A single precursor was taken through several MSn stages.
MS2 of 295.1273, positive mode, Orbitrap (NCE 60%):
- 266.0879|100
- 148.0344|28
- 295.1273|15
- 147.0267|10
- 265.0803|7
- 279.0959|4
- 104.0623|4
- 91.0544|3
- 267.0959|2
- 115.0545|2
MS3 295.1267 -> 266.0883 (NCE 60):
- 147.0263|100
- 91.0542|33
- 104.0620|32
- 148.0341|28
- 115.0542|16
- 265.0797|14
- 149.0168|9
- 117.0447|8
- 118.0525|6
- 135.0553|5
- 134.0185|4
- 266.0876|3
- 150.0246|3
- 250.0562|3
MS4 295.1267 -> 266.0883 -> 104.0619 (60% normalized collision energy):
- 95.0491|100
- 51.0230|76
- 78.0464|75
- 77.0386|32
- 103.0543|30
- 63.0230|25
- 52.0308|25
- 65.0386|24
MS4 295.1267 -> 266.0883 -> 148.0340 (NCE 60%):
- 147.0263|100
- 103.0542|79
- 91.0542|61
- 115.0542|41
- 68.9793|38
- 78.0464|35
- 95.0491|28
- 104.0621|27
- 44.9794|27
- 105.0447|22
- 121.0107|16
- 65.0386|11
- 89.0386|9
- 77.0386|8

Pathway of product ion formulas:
C18H19N2S+ -(C2H5)-> C16H14N2S+ -(C8H6N2S)-> C8H8+
Q: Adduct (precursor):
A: [M+H]+
Q: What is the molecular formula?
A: C18H18N2S
Q: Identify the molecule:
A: Fatostatin
Q: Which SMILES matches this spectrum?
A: c1cc(C)ccc1-c1csc(-c2ccnc(CCC)c2)n1
